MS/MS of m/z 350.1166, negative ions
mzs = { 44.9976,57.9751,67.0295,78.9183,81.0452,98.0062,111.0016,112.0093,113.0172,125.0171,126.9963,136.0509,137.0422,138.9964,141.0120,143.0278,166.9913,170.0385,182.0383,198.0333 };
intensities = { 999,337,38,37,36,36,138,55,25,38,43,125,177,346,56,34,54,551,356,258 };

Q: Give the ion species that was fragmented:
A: [M+HCOO]-
Q: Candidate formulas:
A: C12H23ClF3NS (-2.6 ppm), C13H21FNO4P (-2.7 ppm), C15H19N3O2S (-4.6 ppm); 19 CHNOPSFCl formulas within 5 ppm
Q: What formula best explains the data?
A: C15H19N3O2S
Q: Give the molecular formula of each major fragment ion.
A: 182.0383 C7H8N3OS-, 170.0385 C6H8N3OS-, 138.9964 C5H3N2OS-
Q: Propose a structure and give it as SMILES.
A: CNC(=O)Cn1c(CO)cnc1SCc1ccccc1C
Q: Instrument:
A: Orbitrap ID-X
Q: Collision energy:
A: NCE 60
